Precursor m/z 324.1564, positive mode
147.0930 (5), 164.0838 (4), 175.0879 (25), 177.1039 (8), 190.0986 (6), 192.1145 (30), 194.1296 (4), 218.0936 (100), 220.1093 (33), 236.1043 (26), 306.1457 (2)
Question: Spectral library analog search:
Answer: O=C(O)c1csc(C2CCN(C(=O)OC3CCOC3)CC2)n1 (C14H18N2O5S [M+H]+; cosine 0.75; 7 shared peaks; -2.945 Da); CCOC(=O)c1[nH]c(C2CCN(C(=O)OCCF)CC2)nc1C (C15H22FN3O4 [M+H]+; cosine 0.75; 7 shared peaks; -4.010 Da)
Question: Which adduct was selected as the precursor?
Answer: [M+H]+
Question: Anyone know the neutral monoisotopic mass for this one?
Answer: 323.1481
Question: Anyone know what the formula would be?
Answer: C15H21N3O5
Question: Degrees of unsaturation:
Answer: 7
Question: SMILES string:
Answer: Cc1nc(C2CCN(C(=O)OC3CCOC3)CC2)[nH]c1C(=O)O
Question: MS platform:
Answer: Bruker timsTOF Pro 2
Question: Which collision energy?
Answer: 40 eV
Question: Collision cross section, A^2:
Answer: 172.4
